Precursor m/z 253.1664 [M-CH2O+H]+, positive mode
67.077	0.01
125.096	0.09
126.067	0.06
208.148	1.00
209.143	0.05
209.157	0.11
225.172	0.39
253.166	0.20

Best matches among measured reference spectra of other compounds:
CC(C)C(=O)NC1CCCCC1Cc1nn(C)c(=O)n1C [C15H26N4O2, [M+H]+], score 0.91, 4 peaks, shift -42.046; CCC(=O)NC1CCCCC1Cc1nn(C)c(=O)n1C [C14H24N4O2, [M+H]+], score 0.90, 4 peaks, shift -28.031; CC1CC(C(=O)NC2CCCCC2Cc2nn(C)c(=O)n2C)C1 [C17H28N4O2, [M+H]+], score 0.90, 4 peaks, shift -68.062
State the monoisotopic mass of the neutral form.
282.1692
Deduce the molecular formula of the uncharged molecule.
C13H22N4O3
Which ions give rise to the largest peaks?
225.172 C11H21N4O+, 208.148 C11H18N3O+, 126.067 C5H8N3O+, 125.096 C8H13O+
Name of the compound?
N-[(1R,2R)-2-[(1,4-dimethyl-5-oxo-4,5-dihydro-1H-1,2,4-triazol-3-yl)methyl]cyclohexyl]-2-hydroxyacetamide
Please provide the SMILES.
Cn1nc(CC2CCCCC2NC(=O)CO)n(C)c1=O
Instrument:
Bruker timsTOF Pro 2
CE:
20 eV
CCS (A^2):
157.1
